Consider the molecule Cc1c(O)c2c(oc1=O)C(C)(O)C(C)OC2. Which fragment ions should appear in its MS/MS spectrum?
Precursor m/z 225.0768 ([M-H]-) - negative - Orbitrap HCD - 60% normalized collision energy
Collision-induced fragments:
41.003 (836, C2HO-), 55.019 (773, C3H3O-), 59.013 (108), 69.034 (94, C4H5O-), 73.029 (109, C3H5O2-), 81.034 (148, C5H5O-), 83.050 (93, C5H7O-), 91.055 (134), 93.034 (201, C6H5O-), 95.050 (145, C6H7O-), 97.029 (203, C5H5O2-), 107.050 (423, C7H7O-), 109.029 (93, C6H5O2-), 109.066 (451, C7H9O-), 119.050 (999, C8H7O-), 122.037 (411, C7H6O2-), 135.045 (160, C8H7O2-), 136.053 (89, C8H8O2-), 137.061 (669, C8H9O2-), 139.040 (151, C7H7O3-)
